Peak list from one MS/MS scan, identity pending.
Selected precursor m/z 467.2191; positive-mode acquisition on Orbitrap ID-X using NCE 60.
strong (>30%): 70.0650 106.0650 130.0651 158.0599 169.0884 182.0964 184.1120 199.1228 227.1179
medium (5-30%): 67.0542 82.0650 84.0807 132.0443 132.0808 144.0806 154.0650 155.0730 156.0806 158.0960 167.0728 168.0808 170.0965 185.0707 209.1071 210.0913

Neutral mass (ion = [M+H]+): 467.2191 - 1.0073 = 466.2118 Da.
The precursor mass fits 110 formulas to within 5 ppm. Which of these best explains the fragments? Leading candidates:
C27H26N6O2 +0.2 ppm, 100%
C23H31FN2O7 +0.6 ppm, 100%
C27H34N2OS2 +1.2 ppm, 100%
C19H30N8O4S +1.6 ppm, 100%
Rather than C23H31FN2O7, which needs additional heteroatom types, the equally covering C27H26N6O2 is selected (+0.2 ppm, RDBE 18).
Interpreting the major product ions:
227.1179 C14H15N2O+, loss of C13H12N4O
199.1228 C13H15N2+, loss of C14H12N4O2
184.1120 C13H14N+, loss of C14H13N5O2
182.0964 C13H12N+, loss of C14H15N5O2
169.0884 C12H11N+, loss of C15H16N5O2
158.0599 C10H8NO+, loss of C17H19N5O
130.0651 C9H8N+, loss of C18H19N5O2
106.0650 C7H8N+, loss of C20H19N5O2
70.0650 C4H8N+, loss of C23H19N5O2
Everything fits O=C(Nc1cccc(Cn2nc3ccccn3c2=O)c1)N1CCCC(c2cc3ccccc3[nH]2)C1, a C27H26N6O2 molecule.
